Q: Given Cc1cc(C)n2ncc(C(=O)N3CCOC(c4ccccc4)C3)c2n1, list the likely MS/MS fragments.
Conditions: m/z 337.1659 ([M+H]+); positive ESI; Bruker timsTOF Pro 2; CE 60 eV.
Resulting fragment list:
high (> 30 %):
174.067
mid (5–30 %):
78.034 92.050 106.066 119.061 146.072
low (≤ 5 %):
105.045
